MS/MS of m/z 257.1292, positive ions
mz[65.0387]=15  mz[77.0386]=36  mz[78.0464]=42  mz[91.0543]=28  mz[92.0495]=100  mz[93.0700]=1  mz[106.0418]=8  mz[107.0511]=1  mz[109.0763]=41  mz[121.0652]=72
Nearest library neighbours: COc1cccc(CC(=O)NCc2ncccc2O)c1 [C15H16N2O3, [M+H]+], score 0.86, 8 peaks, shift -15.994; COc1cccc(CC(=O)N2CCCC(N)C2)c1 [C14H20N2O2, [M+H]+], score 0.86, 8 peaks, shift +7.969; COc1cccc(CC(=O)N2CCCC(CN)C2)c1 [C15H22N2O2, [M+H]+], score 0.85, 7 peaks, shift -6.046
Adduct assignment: [M+H]+
What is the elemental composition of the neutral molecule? C15H16N2O2
Fragment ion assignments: 121.0652 C8H9O+, 109.0763 C6H9N2+, 92.0495 C6H6N+, 78.0464 C6H6+, 77.0386 C6H5+
Which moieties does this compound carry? amide; methoxy; benzene ring; pyridine
Annotated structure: Cc1ccnc(NC(=O)Cc2ccc(OC)cc2)c1
Instrument: Bruker timsTOF Pro 2
Energy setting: 60 eV
CCS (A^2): 160.3
